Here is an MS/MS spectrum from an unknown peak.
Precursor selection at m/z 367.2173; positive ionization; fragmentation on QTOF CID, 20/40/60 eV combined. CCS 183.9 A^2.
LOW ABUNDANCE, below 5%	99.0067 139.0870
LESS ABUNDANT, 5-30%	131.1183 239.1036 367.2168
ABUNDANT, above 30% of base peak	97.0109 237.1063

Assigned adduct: [M+H]+. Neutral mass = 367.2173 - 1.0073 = 366.2100 Da.
Formula: C18H30N4O2S, +2.9 ppm, RDBE 6 (one of 37 candidates at 10 ppm).
Key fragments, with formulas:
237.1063 C12H17N2OS+, loss of C6H14N2O
131.1183 C6H15N2O+, loss of C12H16N2OS
97.0109 C5H5S+, loss of C13H26N4O2
In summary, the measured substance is CCNC(=O)CN(CC)C(=O)NCC1CCCN(Cc2cccs2)C1, of composition C18H30N4O2S.
